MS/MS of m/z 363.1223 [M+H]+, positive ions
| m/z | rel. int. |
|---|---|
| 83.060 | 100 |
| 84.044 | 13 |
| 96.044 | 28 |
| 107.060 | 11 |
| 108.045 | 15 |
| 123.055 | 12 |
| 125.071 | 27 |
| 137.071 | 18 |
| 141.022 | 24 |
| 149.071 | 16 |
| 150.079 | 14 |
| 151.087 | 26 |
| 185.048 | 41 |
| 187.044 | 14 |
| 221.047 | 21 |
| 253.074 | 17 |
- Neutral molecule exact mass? 362.1146
- Predicted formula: C17H19ClN4O3
- SMILES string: c1(C2CC2)noc(CCCC(=O)Nc2ccc(NC(C)=O)c(Cl)c2)n1
- Instrument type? Bruker timsTOF Pro 2
- CE: 40 eV
- CCS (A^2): 191.8
